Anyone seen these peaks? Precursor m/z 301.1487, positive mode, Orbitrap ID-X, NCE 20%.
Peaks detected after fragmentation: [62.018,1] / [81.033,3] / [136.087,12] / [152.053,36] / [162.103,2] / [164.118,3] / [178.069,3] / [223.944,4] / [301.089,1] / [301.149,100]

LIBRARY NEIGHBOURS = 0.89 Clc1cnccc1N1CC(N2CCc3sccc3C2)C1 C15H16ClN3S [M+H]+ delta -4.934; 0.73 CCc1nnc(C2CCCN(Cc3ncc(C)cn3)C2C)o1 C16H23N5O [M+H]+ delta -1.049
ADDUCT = [M+H]+
CANDIDATE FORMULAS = C10H19F3N4O3 (+1.7 ppm), C16H20N4S (+1.9 ppm), C13H21FN4OS (-2.0 ppm), C12H25FO5S (+2.5 ppm), C14H27Cl2FO (-2.9 ppm); 14 CHNOPSFCl formulas within 5 ppm
FORMULA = C16H20N4S
SMILES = Cc1ncnc(N2CC(N3CCc4sccc4C3)C2)c1C
